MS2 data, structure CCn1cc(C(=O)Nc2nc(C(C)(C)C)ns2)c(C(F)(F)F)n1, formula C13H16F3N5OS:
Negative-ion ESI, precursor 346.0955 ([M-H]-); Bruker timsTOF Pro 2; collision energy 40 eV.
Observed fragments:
130.9989	4
163.0489	9	C6H6F3N2-
188.0440	41	C7H5F3N3-
220.0161	3
231.0502	100
263.0216	3
346.0947	3	C13H15F3N5OS-
Ion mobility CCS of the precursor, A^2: 185.0
